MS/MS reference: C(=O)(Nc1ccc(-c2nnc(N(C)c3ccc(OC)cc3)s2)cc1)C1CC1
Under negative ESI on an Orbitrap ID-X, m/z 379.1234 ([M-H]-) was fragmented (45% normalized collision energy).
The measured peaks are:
abundant (30-100%): m/z 323.0602; 185.0711; 364.0994
less abundant (5-30%): m/z 57.9751; 132.0323; 296.0732; 147.0554
